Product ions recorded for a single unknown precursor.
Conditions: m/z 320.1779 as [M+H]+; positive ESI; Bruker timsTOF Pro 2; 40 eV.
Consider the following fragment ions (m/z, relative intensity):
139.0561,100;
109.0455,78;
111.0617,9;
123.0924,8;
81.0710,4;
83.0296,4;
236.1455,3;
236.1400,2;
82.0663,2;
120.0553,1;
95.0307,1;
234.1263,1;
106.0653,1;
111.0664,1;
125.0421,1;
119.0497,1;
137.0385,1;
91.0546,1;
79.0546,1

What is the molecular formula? C17H22FN3O2. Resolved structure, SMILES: COc1ccc(F)cc1CNC1(c2noc(C)n2)CCCCC1. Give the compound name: N-[(5-fluoro-2-methoxyphenyl)methyl]-1-(5-methyl-1,2,4-oxadiazol-3-yl)cyclohexan-1-amine.
